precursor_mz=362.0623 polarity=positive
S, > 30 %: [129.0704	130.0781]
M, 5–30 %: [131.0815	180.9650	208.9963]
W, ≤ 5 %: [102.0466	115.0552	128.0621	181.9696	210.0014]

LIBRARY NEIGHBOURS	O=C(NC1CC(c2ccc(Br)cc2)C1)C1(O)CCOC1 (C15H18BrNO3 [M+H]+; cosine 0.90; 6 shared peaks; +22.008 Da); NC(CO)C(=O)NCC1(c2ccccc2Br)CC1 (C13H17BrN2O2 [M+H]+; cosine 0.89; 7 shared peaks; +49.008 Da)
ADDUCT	[M+H]+
FORMULA	C15H16BrN5O
FRAGMENTS	208.9963 C10H10Br+, 180.9650 C8H6Br+, 130.0781 C10H10+, 129.0704 C10H9+
SMILES	C1CC1(NC(=O)C1(c2cccc(Br)c2)CCC1)c1nnn[nH]1
INSTRUMENT	Bruker timsTOF Pro 2
COLLISION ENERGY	40 eV
CCS	177.3
